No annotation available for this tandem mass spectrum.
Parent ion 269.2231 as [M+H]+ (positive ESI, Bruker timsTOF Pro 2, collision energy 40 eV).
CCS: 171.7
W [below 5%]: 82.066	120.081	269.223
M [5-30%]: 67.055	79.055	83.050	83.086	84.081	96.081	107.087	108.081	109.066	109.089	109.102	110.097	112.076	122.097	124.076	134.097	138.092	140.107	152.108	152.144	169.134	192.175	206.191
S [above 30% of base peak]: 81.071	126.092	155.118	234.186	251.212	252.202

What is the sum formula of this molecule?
C15H28N2O2
Candidate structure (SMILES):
NC(=O)CC1CCCN(CC(O)CC2CCCC2)C1
